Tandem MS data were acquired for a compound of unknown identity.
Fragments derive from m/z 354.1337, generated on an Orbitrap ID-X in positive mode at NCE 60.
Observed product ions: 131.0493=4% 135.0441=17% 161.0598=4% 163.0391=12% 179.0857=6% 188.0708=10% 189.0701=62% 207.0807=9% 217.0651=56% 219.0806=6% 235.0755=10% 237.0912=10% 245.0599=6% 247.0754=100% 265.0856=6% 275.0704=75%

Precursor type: [M+H]+
State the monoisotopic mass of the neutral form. 353.1263
Ion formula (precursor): C20H20NO5+
Fragment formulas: 275.0704 C18H11O3+, 247.0754 C17H11O2+, 217.0651 C16H9O+
Annotate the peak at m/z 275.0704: C18H11O3+
Loss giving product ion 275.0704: C2H9NO2
Characteristic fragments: 135.0441 = methylenedioxybenzyl or methoxybenzoyl
Elemental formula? C20H19NO5
Count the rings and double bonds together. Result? 12
What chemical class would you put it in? Hexahydrobenzophenanthridine alkaloids
Biosynthetic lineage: Alkaloids; Tyrosine alkaloids
What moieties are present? alcohol; tertiary amine; benzene ring
Identify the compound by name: Chelidonine
What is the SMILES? c12cc3c(cc1OCO2)CC(O)C1c2ccc4c(c2CN(C)C31)OCO4
What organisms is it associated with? Chelidonium majus, Stylophorum diphyllum, Sarcocapnos saetabensis and 9 more
